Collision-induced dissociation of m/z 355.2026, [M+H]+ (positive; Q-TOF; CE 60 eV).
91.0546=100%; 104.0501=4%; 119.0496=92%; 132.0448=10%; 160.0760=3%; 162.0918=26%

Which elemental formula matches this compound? C21H26N2O3. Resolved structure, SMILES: COc1cccc(C2CN(C(=O)c3ccccc3CN(C)C)CCO2)c1.
